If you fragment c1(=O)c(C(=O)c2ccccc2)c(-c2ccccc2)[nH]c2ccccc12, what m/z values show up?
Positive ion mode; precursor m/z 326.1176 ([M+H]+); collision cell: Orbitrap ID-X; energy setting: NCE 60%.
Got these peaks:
m/z                   Relative intensity    Annotation
=================================================================
248.0708              999                   C16H10NO2+
220.0760              349                   C15H10NO+
165.0699              245
204.0809              130                   C15H10N+
192.0809              50                    C14H10N+
105.0334              45                    C7H5O+
191.0730              28                    C14H9N+
